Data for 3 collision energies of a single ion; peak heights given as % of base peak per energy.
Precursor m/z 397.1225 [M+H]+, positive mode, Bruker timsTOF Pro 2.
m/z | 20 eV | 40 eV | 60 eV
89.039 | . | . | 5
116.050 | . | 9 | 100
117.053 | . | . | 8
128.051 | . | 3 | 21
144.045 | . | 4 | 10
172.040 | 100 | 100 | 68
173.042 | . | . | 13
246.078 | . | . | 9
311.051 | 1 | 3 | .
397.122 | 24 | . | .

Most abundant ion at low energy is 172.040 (C10H6NO2+); at high energy it is 116.050 (C8H6N+).
Fragments: 172.040 C10H6NO2+; 144.045 C9H6NO+; 128.051 C9H6N+; 116.050 C8H6N+
Formula: C21H20N2O4S
Smiles: O=C(Nc1cccc(S(=O)(=O)C2CCCC2)c1)c1cc2ccccc2[nH]c1=O
